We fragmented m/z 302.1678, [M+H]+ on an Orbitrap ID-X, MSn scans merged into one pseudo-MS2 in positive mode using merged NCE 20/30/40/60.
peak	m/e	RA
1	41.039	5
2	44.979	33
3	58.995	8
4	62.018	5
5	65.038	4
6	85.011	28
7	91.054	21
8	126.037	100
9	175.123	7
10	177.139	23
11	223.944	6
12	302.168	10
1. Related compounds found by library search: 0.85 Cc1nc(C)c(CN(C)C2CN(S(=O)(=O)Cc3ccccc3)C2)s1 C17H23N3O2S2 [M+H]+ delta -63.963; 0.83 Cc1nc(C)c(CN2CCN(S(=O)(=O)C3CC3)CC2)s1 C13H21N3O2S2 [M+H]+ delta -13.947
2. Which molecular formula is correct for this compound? C17H23N3S
3. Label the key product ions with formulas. 177.139 C11H17N2+; 175.123 C11H15N2+; 126.037 C6H8NS+; 91.054 C7H7+; 41.039 C3H5+
4. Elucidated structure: Cc1nc(C)c(CN2CCN(Cc3ccccc3)CC2)s1
